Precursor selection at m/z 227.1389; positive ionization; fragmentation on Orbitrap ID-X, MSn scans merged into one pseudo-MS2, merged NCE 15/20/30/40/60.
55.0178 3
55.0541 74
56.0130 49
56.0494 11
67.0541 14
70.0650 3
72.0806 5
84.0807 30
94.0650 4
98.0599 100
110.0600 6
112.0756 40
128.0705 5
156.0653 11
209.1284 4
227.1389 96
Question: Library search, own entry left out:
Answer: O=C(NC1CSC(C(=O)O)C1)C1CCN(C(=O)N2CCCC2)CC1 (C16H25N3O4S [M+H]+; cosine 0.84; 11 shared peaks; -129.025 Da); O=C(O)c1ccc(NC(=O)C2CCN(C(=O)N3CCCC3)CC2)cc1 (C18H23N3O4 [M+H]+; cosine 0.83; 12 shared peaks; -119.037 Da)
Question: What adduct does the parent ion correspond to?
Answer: [M+H]+
Question: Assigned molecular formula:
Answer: C11H18N2O3
Question: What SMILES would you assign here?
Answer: O=C(O)C1CCN(C(=O)N2CCCC2)CC1
